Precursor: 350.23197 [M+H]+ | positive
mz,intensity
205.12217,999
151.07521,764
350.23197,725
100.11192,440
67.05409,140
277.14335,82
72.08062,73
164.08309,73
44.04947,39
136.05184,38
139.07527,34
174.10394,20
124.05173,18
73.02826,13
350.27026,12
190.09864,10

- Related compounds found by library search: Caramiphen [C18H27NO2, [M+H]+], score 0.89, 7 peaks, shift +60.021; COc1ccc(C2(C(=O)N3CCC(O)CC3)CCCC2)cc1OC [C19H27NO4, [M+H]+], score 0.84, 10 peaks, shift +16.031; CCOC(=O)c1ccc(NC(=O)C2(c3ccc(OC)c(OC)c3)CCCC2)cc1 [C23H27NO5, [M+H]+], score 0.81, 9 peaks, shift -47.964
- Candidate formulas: C18H33F2NOS (-1.1 ppm), C14H32N5O3P (+1.2 ppm), C20H31NO4 (-1.8 ppm), C13H28FN7O3 (+2.7 ppm), C13H31N7O2S (-3.7 ppm); 7 CHNOPSFCl formulas within 5 ppm
- Top-ranked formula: C20H31NO4
- Substructure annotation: ester; methoxy; tertiary amine; benzene ring
- Enter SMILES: CCN(CC)CCOC(=O)C1(c2ccc(OC)c(OC)c2)CCCC1
- Instrument: Orbitrap ID-X
- Which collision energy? stepped or merged NCE 20/30/60
